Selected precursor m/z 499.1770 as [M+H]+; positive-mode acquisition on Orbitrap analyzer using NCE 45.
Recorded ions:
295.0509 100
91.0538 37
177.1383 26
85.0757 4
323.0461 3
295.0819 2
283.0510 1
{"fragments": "295.0509 C14H10F3N2S+, 177.1383 C11H17N2+, 91.0538 C7H7+", "diagnostic_ions": "91.0538 = benzyl/tropylium", "formula": "C26H25F3N4OS", "rdbe": "15", "groups": "amide, tertiary amine, thioether, benzene ring, piperazine, pyrimidine, trifluoromethyl", "smiles": "O=C(CSc1nc2c(c(C(F)(F)F)n1)CCc1ccccc1-2)N1CCN(Cc2ccccc2)CC1"}
